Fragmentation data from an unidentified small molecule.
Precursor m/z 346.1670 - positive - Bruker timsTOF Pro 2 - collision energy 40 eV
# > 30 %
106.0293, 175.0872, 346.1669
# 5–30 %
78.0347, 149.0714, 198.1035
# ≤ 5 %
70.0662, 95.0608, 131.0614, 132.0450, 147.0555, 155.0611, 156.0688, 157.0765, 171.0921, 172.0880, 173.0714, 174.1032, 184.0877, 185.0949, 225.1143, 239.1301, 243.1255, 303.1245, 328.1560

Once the [M+H]+ adduct is accounted for, M = 346.1670 - 1.0073 = 345.1597 Da.
Only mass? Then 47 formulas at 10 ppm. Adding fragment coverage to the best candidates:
C17H20FN5O2 -1.1 ppm, 99%
C20H19N5O +2.2 ppm, 99%
C18H24N3O2P -2.6 ppm, 97%
C19H24ClN3O -3.1 ppm, 97%
C17H23N5OS -7.6 ppm, 97%
Fragment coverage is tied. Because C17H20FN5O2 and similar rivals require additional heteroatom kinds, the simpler C20H19N5O is chosen (+2.2 ppm; RDBE 14).
Reading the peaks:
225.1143 C13H13N4+, loss of C7H7NO
198.1035 C12H12N3+, loss of C8H8N2O
175.0872 C10H11N2O+, loss of C10H9N3
173.0714 C10H9N2O+, loss of C10H11N3
155.0611 C10H7N2+, loss of C10H13N3O
149.0714 C8H9N2O+, loss of C12H11N3
106.0293 C6H4NO+, loss of C14H16N4
78.0347 C5H4N+, loss of C15H16N4O
70.0662 C4H8N+, loss of C16H12N4O
For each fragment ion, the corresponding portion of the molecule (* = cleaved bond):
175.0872 *CCN(CC*)C(=O)c1ccncc1
173.0714 *CCN(CC*)C(=O)c1ccncc1
155.0611 *c1ccnc(-c2ccccc2)n1
106.0293 *C(=O)c1ccncc1
Candidate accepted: O=C(c1ccncc1)N1CCN(c2ccnc(-c3ccccc3)n2)CC1, C20H19N5O.
